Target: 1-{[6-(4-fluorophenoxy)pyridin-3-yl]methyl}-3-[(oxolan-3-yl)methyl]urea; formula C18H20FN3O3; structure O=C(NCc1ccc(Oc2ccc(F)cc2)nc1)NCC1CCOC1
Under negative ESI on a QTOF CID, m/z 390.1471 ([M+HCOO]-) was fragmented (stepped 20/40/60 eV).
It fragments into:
m_z=111.0259 I=0.545; m_z=188.0518 I=0.284; m_z=217.0782 I=0.050; m_z=243.0562 I=0.029; m_z=344.1415 I=1.000
